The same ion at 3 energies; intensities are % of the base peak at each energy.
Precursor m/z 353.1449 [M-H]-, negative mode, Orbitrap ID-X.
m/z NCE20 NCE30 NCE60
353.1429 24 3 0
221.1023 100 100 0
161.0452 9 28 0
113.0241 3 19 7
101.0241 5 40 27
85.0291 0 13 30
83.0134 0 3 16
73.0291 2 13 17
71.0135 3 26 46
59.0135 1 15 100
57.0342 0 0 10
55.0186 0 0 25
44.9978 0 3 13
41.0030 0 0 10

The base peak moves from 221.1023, C9H17O6-, at the lowest energy to 59.0135, C2H3O2-, at the highest.
Fragments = 221.1023 C9H17O6-; 161.0452 C6H9O5-; 113.0241 C5H5O3-; 101.0241 C4H5O3-; 85.0291 C4H5O2-; 83.0134 C4H3O2-; 73.0291 C3H5O2-; 71.0135 C3H3O2-
Formula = C14H26O10
Class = Organooxygen compounds / Carbohydrates and carbohydrate conjugates
Smiles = CCCOC1OC(CO)C(O)C(O)C1OC1OCC(O)C(O)C1O
